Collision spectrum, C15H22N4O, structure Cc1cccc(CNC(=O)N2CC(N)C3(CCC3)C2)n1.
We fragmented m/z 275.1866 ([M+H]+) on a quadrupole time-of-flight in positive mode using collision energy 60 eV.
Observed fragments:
#m/z (Th), Intensity
106.0658, 100
77.0390, 47
79.0548, 39
91.0547, 4
149.0711, 3
89.0392, 3
81.0706, 3
CCS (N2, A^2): 168.3
